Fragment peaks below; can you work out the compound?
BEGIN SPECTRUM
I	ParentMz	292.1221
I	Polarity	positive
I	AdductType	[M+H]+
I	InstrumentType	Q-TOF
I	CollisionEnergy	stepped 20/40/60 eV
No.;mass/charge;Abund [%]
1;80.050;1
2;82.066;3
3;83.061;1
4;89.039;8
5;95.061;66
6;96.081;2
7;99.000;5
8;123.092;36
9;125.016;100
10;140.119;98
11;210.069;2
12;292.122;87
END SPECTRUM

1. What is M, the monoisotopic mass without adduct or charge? 291.1138
2. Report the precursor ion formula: C15H19ClN3O+
3. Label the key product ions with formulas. 140.119 C7H14N3+; 125.016 C7H6Cl+; 123.092 C7H11N2+; 95.061 C5H7N2+; 89.039 C7H5+
4. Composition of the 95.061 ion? C5H7N2+
5. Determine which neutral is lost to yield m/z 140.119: C8H5ClO
6. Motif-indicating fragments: 125.016 = chlorobenzyl
7. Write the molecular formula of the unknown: C15H18ClN3O
8. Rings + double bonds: 8
9. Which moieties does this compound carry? amide, benzene ring, pyrazole, aryl chloride
10. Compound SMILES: Cn1cc(CCCNC(=O)Cc2ccc(Cl)cc2)cn1
